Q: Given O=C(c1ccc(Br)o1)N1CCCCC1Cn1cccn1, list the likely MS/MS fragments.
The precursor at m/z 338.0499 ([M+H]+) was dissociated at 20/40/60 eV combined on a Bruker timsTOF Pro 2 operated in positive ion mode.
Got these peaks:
Mass       RA
338.050    40
270.013    1000
172.924    747
158.945    25
144.929    26
116.935    77
Ion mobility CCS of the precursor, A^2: 165.6
